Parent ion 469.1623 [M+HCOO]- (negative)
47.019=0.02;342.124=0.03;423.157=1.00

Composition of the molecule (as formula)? C24H20N6O2. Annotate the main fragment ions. 423.157 C24H19N6O2-. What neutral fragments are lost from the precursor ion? CH2O2 (formic acid from the adduct) to 423.157. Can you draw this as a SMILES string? Cc1ccc(-c2cc(C(=O)NCc3nncn3-c3ccccc3)c3c(C)noc3n2)cc1. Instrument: Orbitrap ID-X. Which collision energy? 15% (normalized).
